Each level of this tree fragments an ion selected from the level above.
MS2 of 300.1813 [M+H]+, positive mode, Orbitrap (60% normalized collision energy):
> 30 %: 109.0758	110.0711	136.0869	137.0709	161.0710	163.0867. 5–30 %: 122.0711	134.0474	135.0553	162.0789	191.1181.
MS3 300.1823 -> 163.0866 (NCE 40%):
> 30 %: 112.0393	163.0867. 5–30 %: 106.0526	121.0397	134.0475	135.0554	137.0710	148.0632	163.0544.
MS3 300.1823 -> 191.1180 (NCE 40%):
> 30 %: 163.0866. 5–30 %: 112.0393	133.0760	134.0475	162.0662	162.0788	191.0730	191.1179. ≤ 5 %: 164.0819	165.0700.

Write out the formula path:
C16H22N5O+ -(C7H11N3)-> C9H11N2O+
C16H22N5O+ -(C5H7N3)-> C11H15N2O+
{"formula": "C16H21N5O", "smiles": "c1(N2CCN(c3cc(C)ncn3)CC2)ncccc1OCC"}
